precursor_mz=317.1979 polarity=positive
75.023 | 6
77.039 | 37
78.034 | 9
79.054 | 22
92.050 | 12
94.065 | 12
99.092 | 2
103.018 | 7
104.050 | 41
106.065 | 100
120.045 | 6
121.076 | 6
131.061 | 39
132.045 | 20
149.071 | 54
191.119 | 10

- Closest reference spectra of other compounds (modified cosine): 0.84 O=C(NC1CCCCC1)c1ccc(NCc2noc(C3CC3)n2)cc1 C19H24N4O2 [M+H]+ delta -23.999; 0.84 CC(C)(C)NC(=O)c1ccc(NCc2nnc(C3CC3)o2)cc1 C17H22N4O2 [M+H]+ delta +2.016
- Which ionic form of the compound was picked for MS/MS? [M+H]+
- Neutral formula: C17H24N4O2
- What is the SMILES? CCCCc1noc(CNc2cccc(C(=O)NC(C)C)c2)n1
- MS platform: Bruker timsTOF Pro 2
- CE: 60 eV
- CCS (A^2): 176.5
